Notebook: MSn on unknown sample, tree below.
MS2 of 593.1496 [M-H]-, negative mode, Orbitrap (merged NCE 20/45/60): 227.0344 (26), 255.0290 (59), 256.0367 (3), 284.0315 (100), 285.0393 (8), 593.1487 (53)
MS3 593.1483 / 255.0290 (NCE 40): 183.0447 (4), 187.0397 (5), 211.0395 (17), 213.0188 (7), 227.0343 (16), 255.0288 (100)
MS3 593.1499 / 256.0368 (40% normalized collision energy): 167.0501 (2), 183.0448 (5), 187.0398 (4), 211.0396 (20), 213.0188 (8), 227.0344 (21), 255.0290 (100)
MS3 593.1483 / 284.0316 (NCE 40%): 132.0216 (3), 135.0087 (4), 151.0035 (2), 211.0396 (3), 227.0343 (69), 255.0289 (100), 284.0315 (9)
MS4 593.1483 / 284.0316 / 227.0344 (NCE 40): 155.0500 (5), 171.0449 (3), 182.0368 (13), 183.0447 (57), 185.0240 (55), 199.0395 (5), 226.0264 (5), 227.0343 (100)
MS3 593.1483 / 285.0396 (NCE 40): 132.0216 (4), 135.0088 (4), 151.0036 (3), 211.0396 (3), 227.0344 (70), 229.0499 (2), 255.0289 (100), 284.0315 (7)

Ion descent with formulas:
C27H29O15-, minus C13H22O10 gives C14H7O5-
C27H29O15-, minus C13H21O10 gives C14H8O5-
C27H29O15-, minus C12H21O9 gives C15H8O6-
C27H29O15-, minus C12H20O9 gives C15H9O6-
formula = C27H30O15
np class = Shikimates and Phenylpropanoids / Flavonoids / Flavonols
name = kaempferol 3-neohesperidoside
smiles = CC1OC(OC2C(Oc3c(-c4ccc(O)cc4)oc4cc(O)cc(O)c4c3=O)OC(CO)C(O)C2O)C(O)C(O)C1O
